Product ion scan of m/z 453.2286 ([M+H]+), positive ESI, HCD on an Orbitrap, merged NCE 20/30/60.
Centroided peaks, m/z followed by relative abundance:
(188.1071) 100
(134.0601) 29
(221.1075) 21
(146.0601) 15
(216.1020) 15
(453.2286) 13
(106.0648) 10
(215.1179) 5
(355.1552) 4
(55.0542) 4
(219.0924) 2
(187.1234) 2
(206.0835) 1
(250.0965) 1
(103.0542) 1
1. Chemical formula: C28H28N4O2
2. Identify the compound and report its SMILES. CC(C)C(C(=O)NC(Cc1ccccc1)c1nc2ccccc2[nH]1)N1Cc2ccccc2C1=O
